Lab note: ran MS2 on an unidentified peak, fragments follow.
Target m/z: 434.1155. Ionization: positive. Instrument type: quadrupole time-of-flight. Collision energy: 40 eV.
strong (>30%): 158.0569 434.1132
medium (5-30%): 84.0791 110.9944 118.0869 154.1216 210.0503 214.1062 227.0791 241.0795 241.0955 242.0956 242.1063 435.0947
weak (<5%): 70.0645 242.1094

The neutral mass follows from [M+Na]+ as 434.1155 - 22.9892 = 411.1263 Da.
Taking C21H21N3O4S from the 181 candidates at 10 ppm (+2.4 ppm error, RDBE 13).
Interpretation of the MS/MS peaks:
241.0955 C12H14N2NaO2+, loss of C9H7NO2S
227.0791 C11H12N2NaO2+, loss of C10H9NO2S
158.0569 C8H9NNaO+, loss of C13H12N2O3S
70.0645 C4H8N+, loss of C17H13N2NaO4S; pyrrolinium (proline/pyrrolidine immonium)
Which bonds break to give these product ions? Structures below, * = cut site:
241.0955 *N(C)C1CCN(c2ccccc2OC)C1=O
158.0569 *CN(*)c1ccccc1OC
Conclusion: N-[1-(2-methoxyphenyl)-2-oxopyrrolidin-3-yl]-N-methylisoquinoline-5-sulfonamide, C21H21N3O4S, c1ccc(S(=O)(=O)N(C)C2CCN(c3ccccc3OC)C2=O)c2ccncc12.
